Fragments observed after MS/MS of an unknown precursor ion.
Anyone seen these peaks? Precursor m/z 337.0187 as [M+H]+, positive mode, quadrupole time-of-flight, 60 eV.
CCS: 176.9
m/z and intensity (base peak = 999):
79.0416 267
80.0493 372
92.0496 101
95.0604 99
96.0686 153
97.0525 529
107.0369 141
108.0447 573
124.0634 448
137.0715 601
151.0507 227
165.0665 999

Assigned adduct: [M+H]+. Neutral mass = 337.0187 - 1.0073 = 336.0114 Da.
The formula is C14H13BrN2O3 (+1.4 ppm, RDBE 9).
Main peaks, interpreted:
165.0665 C8H9N2O2+, loss of C6H5BrO
137.0715 C7H9N2O+, loss of C7H5BrO2
124.0634 C6H8N2O+, loss of C8H6BrO2
108.0447 C6H6NO+, loss of C8H8BrNO2
80.0493 C5H6N+, loss of C9H8BrNO3
Fragment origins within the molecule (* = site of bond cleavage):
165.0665 *CC(=O)Nc1ccc(=O)n(C)c1
124.0634 *Nc1ccc(=O)n(C)c1
108.0447 *c1ccc(=O)n(C)c1
Structure: Cn1cc(NC(=O)COc2ccc(Br)cc2)ccc1=O (C14H13BrN2O3).
